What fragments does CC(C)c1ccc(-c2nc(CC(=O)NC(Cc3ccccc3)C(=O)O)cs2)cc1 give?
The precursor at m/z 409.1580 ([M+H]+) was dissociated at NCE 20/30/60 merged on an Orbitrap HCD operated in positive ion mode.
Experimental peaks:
409.159	423	C23H25N2O3S+
363.153	271	C22H23N2OS+
262.090	247
244.079	460	C14H14NOS+
216.084	999	C13H14NS+
146.096	286	C10H12N+
120.081	222	C8H10N+
70.995	465
